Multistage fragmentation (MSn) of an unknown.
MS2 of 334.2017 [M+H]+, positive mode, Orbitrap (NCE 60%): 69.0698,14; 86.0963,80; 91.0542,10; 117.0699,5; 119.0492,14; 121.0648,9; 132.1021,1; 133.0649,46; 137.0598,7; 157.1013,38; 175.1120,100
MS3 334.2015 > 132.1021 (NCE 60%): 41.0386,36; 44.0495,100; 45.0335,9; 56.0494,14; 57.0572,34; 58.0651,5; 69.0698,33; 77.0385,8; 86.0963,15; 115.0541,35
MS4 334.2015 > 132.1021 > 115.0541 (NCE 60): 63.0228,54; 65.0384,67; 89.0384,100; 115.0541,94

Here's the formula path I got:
C19H28NO4+ -(C13H14O2)-> C6H14NO2+
1. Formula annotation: C19H27NO4
2. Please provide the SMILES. CCC(C)C(NC(=O)Cc1ccc2c(c1)CCC(C)(C)O2)C(=O)O
